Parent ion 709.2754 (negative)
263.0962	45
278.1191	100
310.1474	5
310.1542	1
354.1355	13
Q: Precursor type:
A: [2M-H]-
Q: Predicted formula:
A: C20H21NO5
Q: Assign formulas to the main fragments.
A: 354.1355 C20H20NO5-, 310.1474 C19H20NO3-, 278.1191 C18H16NO2-
Q: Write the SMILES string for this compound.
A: COc1cccc(OC)c1CC(=O)N1CCc2ccccc2C1C(=O)O
Q: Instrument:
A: Bruker timsTOF Pro 2
Q: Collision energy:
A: stepped 20/40/60 eV
Q: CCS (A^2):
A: 252.9
